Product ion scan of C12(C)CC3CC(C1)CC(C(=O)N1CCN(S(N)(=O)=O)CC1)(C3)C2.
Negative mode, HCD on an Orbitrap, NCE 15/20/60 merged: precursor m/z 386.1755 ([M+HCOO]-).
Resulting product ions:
S [over 30%] at m/z 77.965 [NO2S-]; 340.170 [C16H26N3O3S-].
M [5 to 30%] at m/z 79.981 [H2NO2S-]; 192.139 [C12H18NO-]; 218.155 [C14H20NO-]; 261.197 [C16H25N2O-].
W [up to 5%] at m/z 78.973 [HNO2S-]; 121.007 [C2H5N2O2S-].
